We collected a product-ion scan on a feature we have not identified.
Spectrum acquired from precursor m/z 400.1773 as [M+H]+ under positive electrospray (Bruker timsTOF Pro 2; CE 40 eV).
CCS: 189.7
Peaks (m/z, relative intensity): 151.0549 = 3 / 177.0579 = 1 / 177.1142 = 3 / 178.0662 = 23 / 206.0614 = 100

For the [M+H]+ case the neutral comes to 400.1773 - 1.0073 = 399.1700 Da.
87 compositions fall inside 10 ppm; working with C23H21N5O2 (+1.2 ppm; RDBE 16).
Subformula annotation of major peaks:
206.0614 C14H8NO+, loss of C9H14N4O
178.0662 C13H8N+, loss of C10H14N4O2
177.1142 C9H13N4+, loss of C14H9NO2
Proposed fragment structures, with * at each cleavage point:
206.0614 *C(=O)c1ccccc1-c1ccccc1C#N
178.0662 *c1ccccc1-c1ccccc1C#N
Final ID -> N#Cc1ccccc1-c1ccccc1C(=O)N1CCCC(c2n[nH]cc2C(N)=O)C1 | C23H21N5O2
